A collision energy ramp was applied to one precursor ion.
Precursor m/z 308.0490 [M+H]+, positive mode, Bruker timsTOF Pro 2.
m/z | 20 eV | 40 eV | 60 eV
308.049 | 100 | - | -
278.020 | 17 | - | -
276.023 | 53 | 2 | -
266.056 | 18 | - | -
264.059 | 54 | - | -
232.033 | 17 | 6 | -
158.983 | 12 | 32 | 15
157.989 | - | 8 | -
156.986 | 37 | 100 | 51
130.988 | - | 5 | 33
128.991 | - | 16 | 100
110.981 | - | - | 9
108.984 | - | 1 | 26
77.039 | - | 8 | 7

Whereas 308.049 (C15H12ClFNO3+) is the most intense fragment under gentle conditions, 128.991 (C6H3ClF+) prevails under harsh ones.
FORMULA	C15H11ClFNO3
SMILES	c1cc(Cl)cc(C(=O)Nc2ccc(C(=O)OC)cc2)c1F
